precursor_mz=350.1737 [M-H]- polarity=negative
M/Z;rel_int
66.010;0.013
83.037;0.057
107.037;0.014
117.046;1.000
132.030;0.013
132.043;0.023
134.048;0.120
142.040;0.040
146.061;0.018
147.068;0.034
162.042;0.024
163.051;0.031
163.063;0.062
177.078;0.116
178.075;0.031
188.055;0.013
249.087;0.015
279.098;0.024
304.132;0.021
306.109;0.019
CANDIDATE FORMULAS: C15H30NO6P (-0.3 ppm), C18H21N7O (+0.6 ppm), C20H27F2NS (-6.4 ppm), C13H27FN5O3P (-7.3 ppm), C10H22FN9O4 (+8.8 ppm); 43 CHNOPSFCl formulas within 10 ppm
FORMULA: C18H21N7O
PRECURSOR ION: C18H20N7O-
SMILES: CCn1c(C(C)Nc2cc(COC)nc3ncnn23)nc2ccccc21
INSTRUMENT: Bruker timsTOF Pro 2
COLLISION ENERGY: 60 eV
CCS: 188.4
